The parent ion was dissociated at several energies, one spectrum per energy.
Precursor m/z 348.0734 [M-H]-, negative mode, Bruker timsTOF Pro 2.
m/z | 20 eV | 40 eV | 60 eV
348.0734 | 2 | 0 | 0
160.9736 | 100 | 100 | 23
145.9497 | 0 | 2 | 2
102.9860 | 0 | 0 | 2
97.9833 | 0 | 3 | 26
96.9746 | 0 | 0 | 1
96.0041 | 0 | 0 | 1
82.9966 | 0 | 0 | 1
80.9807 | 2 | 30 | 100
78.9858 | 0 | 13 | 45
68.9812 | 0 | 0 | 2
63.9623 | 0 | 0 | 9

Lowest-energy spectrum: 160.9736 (C5H5O2S2-) on top. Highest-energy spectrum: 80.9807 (C4HS-) on top.
1. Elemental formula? C17H19NO3S2
2. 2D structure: C(CC1CCc2ccccc21)NC(=O)c1ccc(S(C)(=O)=O)s1
3. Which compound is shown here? N-[2-(2,3-dihydro-1H-inden-1-yl)ethyl]-5-methanesulfonylthiophene-2-carboxamide
